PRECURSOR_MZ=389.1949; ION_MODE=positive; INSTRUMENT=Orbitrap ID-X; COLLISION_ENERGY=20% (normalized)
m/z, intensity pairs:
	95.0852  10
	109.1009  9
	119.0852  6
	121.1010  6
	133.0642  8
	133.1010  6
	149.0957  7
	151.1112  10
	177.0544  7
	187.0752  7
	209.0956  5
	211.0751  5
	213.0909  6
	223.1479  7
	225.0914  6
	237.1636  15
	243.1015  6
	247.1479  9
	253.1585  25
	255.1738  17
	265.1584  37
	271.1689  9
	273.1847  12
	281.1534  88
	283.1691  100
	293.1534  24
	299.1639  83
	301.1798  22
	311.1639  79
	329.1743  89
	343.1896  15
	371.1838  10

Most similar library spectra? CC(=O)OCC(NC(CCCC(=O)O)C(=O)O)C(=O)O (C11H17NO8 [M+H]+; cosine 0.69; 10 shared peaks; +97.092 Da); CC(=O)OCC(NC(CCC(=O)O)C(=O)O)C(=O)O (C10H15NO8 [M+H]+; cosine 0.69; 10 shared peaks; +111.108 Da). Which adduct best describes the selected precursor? [M+H-H2O]+. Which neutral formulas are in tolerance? C17H30F4O6 (+0.8 ppm), C18H34F4OS2 (-1.3 ppm), C22H30O7 (-2.4 ppm), C18H26N6O5 (+4.2 ppm); 52 CHNOPSFCl formulas within 5 ppm. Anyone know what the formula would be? C22H30O7. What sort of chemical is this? Lipids and lipid-like molecules / Prenol lipids. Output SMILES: C=C1C(=O)C23C(O)C1CCC2C12COC3(O)C(O)C1C(C)(C)CCC2OC(C)=O. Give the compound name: Lasiokaurin. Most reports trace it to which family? Lamiaceae.
